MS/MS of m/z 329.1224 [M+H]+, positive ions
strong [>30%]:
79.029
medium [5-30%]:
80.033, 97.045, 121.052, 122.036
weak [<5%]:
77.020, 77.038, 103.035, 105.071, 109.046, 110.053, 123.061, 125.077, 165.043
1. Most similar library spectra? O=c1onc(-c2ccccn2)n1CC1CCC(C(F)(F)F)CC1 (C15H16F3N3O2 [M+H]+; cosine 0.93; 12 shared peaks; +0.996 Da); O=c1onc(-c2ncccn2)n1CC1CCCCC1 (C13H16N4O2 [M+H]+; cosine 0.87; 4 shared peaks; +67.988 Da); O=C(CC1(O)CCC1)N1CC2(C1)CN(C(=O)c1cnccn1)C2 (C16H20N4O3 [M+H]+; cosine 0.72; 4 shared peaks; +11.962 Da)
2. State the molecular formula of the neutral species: C14H15F3N4O2
3. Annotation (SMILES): O=c1onc(-c2ncccn2)n1CC1CCC(C(F)(F)F)CC1
4. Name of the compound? 3-(pyrimidin-2-yl)-4-{[4-(trifluoromethyl)cyclohexyl]methyl}-4,5-dihydro-1,2,4-oxadiazol-5-one
5. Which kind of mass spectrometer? Bruker timsTOF Pro 2
6. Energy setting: 60 eV
7. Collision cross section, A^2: 170.7
